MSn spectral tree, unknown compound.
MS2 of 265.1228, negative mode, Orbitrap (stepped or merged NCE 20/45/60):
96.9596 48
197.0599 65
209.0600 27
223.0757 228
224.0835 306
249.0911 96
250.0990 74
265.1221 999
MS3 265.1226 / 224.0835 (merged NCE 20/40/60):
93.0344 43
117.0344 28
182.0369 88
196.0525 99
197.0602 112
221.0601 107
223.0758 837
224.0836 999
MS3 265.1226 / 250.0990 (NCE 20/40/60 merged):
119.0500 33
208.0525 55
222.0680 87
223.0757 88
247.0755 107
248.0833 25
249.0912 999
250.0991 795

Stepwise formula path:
C18H17O2-, minus C3H5 gives C15H12O2-
C18H17O2-, minus CH3 gives C17H14O2-
- The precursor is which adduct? [M-H]-
- what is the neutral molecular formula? C18H18O2
- Likely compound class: Benzene and substituted derivatives / Biphenyls and derivatives
- Biosynthesis-based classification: Shikimates and Phenylpropanoids; Lignans; Neolignans
- Proposed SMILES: c1(CC=C)ccc(O)c(-c2ccc(O)c(CC=C)c2)c1
- Name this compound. Honokiol
- Which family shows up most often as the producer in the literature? Magnoliaceae
